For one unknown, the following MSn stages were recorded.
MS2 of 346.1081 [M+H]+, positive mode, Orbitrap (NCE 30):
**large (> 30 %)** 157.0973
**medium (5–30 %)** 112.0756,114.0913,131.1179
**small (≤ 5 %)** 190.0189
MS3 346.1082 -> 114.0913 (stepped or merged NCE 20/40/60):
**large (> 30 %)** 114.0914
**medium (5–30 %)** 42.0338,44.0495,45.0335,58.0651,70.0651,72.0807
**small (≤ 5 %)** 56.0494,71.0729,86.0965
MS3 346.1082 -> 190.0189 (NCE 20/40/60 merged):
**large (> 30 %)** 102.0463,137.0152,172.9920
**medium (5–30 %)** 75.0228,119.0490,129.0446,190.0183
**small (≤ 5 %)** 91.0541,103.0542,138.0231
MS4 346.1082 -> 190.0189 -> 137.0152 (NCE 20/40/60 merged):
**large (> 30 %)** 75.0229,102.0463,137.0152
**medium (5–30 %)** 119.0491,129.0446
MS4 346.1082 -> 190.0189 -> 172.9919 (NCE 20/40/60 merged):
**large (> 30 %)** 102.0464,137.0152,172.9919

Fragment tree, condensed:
C15H22Cl2N3O2+ -(C9H10Cl2N2O)-> C6H12NO+
C15H22Cl2N3O2+ -(C7H12N2O2)-> C8H10Cl2N+ -(ClH4N)-> C8H6Cl+
C15H22Cl2N3O2+ -(C7H12N2O2)-> C8H10Cl2N+ -(H3N)-> C8H7Cl2+
formula: C15H21Cl2N3O2
smiles: CN1CCOC(CNC(=O)NCCc2cc(Cl)cc(Cl)c2)C1
